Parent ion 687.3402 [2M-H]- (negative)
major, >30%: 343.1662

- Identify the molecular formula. C19H24N2O4
- Annotate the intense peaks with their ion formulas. 343.1662 C19H23N2O4-
- Instrument: Bruker timsTOF Pro 2
- Which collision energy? 20 eV
- CCS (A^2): 253.0
